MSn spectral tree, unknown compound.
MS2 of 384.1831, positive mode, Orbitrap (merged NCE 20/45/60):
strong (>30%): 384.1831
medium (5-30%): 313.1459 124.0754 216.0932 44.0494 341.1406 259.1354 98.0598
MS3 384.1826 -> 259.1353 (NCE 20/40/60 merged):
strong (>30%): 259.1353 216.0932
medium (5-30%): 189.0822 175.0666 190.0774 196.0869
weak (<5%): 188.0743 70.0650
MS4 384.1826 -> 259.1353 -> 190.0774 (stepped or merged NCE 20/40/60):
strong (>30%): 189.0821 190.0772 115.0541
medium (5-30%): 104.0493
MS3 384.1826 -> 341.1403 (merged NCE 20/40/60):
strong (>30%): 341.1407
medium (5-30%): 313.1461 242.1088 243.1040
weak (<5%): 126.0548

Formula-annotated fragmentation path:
C20H23FN5O2+ -(C6H7NO2)-> C14H16FN4+ -(C4H7N)-> C10H9FN3+
C20H23FN5O2+ -(C2H5N)-> C18H18FN4O2+
- What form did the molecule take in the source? [M+H]+
- Assigned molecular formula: C20H22FN5O2
- Proposed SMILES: CN1CC(C(=O)N2CCN(c3ncnc(-c4ccccc4)c3F)CC2)CC1=O
- Best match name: 4-[4-(5-Fluoro-6-phenylpyrimidin-4-yl)piperazine-1-carbonyl]-1-methylpyrrolidin-2-one
